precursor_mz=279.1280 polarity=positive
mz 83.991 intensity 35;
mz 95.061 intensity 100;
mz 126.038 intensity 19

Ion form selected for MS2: [M+H]+. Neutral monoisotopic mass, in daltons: 278.1201. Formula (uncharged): C13H18N4OS. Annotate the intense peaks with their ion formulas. 126.038 C6H8NS+, 95.061 C5H7N2+, 83.991 C3H2NS+. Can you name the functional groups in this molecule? amide, imidazole, thiazole. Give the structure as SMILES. CC(C)c1ncc(C(=O)N(C)Cc2nccn2C)s1. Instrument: Bruker timsTOF Pro 2. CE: 60 eV. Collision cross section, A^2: 169.5.
